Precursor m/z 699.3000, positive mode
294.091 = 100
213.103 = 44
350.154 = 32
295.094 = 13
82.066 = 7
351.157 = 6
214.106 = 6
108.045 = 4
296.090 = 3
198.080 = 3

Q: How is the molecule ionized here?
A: [2M+H]+
Q: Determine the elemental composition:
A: C17H23N3O3S
Q: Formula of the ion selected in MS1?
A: C34H47N6O6S2+
Q: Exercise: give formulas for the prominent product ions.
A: 213.103 C13H13N2O+, 108.045 C6H6NO+, 82.066 C5H8N+
Q: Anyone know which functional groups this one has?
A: amide; sulfonamide; benzene ring
Q: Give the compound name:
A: N-[3-(tert-butylsulfamoyl)-4-methylphenyl]-3-methyl-1H-pyrrole-2-carboxamide
Q: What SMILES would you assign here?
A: Cc1ccc(NC(=O)c2[nH]ccc2C)cc1S(=O)(=O)NC(C)(C)C
Q: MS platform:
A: Bruker timsTOF Pro 2
Q: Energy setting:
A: 20/40/60 eV combined
Q: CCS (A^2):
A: 252.1
